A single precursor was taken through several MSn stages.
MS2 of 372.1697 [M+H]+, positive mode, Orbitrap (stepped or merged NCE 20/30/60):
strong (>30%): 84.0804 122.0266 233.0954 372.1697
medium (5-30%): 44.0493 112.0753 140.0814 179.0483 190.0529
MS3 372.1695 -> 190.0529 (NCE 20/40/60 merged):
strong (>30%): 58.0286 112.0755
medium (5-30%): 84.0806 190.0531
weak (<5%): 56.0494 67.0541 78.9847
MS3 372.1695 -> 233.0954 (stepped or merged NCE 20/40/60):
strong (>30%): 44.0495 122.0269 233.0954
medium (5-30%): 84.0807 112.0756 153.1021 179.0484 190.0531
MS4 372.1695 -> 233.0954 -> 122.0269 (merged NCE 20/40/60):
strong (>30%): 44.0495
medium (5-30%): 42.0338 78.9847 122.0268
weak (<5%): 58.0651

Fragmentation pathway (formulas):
C15H26N5O4S+ -(C8H14N4O)-> C7H12NO3S+
C15H26N5O4S+ -(C6H9N3O)-> C9H17N2O3S+ -(C6H9NO)-> C3H8NO2S+
State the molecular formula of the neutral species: C15H25N5O4S. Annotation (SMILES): CN(C)c1nccnc1OC1CCCN(C(=O)CN(C)S(C)(=O)=O)C1.
